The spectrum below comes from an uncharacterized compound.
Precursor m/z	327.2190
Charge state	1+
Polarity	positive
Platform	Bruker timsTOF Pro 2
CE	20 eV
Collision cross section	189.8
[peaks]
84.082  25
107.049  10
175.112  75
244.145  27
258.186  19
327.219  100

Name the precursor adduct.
[M+H]+
Empirical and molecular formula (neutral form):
C19H26N4O
Predicted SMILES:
c1cc(CN2CCCC(n3cncn3)C2)cc(OC2CCCC2)c1
Compound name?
1-{[3-(cyclopentyloxy)phenyl]methyl}-3-(1H-1,2,4-triazol-1-yl)piperidine
